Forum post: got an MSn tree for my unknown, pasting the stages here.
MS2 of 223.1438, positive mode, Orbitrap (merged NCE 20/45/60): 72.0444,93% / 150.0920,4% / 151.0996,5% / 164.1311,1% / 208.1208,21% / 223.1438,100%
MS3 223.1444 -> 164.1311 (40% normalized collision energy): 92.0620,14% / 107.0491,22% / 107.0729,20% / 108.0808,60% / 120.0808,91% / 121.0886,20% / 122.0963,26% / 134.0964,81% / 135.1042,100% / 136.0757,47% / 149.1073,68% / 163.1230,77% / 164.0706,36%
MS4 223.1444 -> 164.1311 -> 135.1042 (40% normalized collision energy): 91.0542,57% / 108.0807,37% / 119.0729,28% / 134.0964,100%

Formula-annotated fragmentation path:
C12H19N2O2+ -(C2H3O2)-> C10H16N2+ -(CH3N)-> C9H13N+
Ion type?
[M]+
Which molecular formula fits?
C12H19N2O2+
Chemical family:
Benzenoids > Benzene and substituted derivatives > Phenoxy compounds
Structure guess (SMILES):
CN(C)C(=O)Oc1cccc([N+](C)(C)C)c1
Identify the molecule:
Neostigmine
